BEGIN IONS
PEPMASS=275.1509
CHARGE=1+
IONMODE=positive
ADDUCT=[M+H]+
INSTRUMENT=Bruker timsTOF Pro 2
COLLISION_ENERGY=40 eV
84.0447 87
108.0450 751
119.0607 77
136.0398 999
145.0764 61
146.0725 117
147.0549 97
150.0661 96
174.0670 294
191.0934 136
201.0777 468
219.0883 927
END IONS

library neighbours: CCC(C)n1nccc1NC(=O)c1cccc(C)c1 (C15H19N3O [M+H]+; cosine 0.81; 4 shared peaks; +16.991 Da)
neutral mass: 274.1430
candidate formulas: C14H18N4O2 (+2.4 ppm), C12H23N2O3P (-3.7 ppm), C11H22ClF3N2 (+4.6 ppm), C8H20F2N4O4 (-6.0 ppm); 13 CHNOPSFCl formulas within 10 ppm
formula: C14H18N4O2
fragments: 219.0883 C10H11N4O2+, 136.0398 C7H6NO2+, 108.0450 C6H6NO+
smiles: Cc1cc(C(=O)Nc2cnn(C(C)(C)C)c2)cc(O)n1
